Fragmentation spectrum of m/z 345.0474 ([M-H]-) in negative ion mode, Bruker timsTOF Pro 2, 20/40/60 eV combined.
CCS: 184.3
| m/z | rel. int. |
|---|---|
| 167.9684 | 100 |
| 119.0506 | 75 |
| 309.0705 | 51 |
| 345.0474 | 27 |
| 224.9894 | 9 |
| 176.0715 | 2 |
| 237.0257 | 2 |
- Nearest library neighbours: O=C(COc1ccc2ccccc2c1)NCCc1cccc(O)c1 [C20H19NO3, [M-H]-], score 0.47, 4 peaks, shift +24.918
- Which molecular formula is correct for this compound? C17H15ClN2O2S
- Key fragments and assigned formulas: 309.0705 C17H13N2O2S-; 224.9894 C9H6ClN2OS-; 167.9684 C7H3ClNS-; 119.0506 C8H7O-
- What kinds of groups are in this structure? amide, phenol, benzene ring, pyridine, thiophene, aryl chloride
- Structure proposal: CC(c1cccc(O)c1)N(C)C(=O)c1sc2ncccc2c1Cl
